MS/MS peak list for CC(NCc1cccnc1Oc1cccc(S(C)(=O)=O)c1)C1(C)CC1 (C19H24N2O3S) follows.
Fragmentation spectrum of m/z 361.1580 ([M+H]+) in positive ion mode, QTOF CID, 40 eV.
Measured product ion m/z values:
M (5 to 30%): 83.0861 [C6H11+]
S (over 30%): 182.0607 [C12H8NO+]	183.0687 [C12H9NO+]
